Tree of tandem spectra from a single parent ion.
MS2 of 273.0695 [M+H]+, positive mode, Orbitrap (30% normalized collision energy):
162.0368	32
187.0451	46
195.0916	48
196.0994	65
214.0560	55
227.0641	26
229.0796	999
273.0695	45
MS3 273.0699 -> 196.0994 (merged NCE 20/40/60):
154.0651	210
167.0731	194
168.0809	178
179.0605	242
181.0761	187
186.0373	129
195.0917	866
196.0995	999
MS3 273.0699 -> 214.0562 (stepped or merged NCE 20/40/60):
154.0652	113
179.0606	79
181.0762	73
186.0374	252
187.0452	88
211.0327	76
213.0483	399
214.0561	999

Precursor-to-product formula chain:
C14H13N2O2S+ -(C2H3O2)-> C12H10N2S+
1. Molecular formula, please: C14H12N2O2S
2. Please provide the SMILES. Cc1cc(C)c2c(-n3cccc3)c(C(=O)O)sc2n1
